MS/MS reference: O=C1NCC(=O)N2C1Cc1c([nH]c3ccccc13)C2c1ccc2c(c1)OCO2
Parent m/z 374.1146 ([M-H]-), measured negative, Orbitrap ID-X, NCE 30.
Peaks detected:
strong (>30%): 111.0195 [C4H3N2O2-] 262.0863 [C17H12NO2-]
medium (5-30%): 234.0916 [C16H12NO-] 374.1134 [C21H16N3O4-] 233.0838 232.0759 [C16H10NO-] 83.0246 [C3H3N2O-]
weak (<5%): 41.9981 [CNO-]
